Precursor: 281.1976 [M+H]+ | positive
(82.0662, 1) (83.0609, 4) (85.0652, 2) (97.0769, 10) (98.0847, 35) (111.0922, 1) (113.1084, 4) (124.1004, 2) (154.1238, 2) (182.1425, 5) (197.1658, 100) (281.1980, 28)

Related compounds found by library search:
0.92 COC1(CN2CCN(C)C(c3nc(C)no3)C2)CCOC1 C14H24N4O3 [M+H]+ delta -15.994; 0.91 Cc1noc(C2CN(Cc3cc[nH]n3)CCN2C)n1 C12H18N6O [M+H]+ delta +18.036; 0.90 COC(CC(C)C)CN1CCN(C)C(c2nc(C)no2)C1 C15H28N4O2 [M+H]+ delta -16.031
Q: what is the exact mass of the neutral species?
280.1899
State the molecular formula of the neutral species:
C14H24N4O2
What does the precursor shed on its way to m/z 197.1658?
C3H4N2O
Structure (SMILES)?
Cc1noc(C2CN(CC3CCCCO3)CCN2C)n1
MS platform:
Bruker timsTOF Pro 2
Energy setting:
20/40/60 eV combined
CCS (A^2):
168.7
